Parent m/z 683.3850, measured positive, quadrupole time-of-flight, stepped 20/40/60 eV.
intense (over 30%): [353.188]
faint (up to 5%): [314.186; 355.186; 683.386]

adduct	[2M+Na]+
formula	C16H30N2O3S
